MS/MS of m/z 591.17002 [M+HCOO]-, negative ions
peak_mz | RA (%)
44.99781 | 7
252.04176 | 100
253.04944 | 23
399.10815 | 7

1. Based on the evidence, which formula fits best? C27H30O12
2. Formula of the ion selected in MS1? C28H31O14-
3. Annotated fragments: 399.10815 C21H19O8-, 253.04944 C15H9O4-, 252.04176 C15H8O4-, 44.99781 CHO2-
4. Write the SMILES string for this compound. c1(OC2OC(C)C(O)C(O)C2O)ccc(-c2coc3cc(OC4OC(C)C(O)C(O)C4O)ccc3c2=O)cc1
5. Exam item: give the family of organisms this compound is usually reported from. Streptomycetaceae
6. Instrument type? Orbitrap ID-X
7. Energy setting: 60% (normalized)
